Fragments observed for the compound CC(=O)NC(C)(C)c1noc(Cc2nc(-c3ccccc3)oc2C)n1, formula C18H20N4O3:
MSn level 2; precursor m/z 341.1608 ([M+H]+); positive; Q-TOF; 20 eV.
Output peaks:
strong (>30%): 172.077 282.125 341.161
medium (5-30%): 100.076 200.074 242.094 281.141 299.152
